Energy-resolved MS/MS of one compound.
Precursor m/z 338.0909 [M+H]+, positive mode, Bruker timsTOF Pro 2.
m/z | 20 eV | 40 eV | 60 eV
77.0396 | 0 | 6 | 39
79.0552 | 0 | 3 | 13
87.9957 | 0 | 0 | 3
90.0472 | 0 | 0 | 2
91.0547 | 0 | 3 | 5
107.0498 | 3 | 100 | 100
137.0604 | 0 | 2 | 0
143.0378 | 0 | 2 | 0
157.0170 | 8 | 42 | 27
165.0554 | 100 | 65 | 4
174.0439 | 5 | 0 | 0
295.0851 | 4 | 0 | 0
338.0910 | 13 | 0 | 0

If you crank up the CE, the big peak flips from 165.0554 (C9H9O3+) to 107.0498 (C7H7O+).
{"formula": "C15H16ClN3O4", "smiles": "c1(C(=O)NCc2cccc(OCC(=O)O)c2)nn(C)c(C)c1Cl"}
